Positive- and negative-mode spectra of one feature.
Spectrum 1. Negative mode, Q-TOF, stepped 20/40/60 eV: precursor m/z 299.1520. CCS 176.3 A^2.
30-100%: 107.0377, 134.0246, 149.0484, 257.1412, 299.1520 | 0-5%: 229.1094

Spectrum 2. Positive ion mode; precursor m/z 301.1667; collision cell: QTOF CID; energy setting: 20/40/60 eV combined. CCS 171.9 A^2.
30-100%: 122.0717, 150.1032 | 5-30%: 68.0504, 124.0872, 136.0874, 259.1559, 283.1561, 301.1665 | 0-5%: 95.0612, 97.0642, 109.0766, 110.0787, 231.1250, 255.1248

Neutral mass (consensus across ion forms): 300.1593 from 299.1520 as [M-H]-; 300.1594 from 301.1667 as [M+H]+
Formula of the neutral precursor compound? C16H20N4O2
Fragment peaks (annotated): from the [M+H]+ precursor, 259.1559 C14H19N4O+, 150.1032 C8H12N3+, 136.0874 C7H10N3+, 124.0872 C6H10N3+, 122.0717 C6H8N3+
Compound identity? N-{2-[(5-cyclobutyl-4-methyl-4H-1,2,4-triazol-3-yl)methoxy]phenyl}acetamide
Can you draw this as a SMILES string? CC(=O)Nc1ccccc1OCc1nnc(C2CCC2)n1C
